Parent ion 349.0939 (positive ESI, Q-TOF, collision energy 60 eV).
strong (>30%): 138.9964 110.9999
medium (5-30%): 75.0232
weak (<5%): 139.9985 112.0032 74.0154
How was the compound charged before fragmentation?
[M+H]+
Exact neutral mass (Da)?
348.0852
Annotated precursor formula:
C15H17ClF3N2O2+
Name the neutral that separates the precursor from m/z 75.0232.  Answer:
C9H14ClF3N2O2
Deduce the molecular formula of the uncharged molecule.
C15H16ClF3N2O2
From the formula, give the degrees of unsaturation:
7
Functional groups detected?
amide, benzene ring, trifluoromethyl, aryl chloride
2D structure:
O=C(CC(F)(F)F)N1CCCN(C(=O)c2cccc(Cl)c2)CC1
